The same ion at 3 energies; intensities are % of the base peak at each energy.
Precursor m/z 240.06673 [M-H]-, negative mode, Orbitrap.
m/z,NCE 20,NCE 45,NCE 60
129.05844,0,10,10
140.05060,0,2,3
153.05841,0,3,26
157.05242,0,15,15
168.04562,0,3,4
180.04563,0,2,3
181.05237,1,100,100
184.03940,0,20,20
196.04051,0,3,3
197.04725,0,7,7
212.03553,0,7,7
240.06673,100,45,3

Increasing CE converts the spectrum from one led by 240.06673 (C14H10NO3-) to one led by 181.05237 (C12H7NO-).
1. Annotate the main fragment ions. 181.05237 C12H7NO-; 153.05841 C11H7N-
2. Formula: C14H11NO3
3. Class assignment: Organoheterocyclic compounds / Indoles and derivatives
4. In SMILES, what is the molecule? COC(=O)c1cc(O)c2[nH]c3ccccc3c2c1
5. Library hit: Clausine E
6. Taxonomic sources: Clausena excavata, Clausena anisata, Clausena harmandiana, Clausena vestita
